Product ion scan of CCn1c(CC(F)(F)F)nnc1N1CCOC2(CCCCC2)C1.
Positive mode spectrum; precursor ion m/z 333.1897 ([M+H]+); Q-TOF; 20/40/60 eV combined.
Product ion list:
m/z;INTENSITY
67.055;4
93.070;3
95.086;15
147.048;2
173.064;20
193.070;17
211.081;3
221.102;11
237.096;4
239.112;28
333.191;100
Ion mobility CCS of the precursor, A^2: 174.1
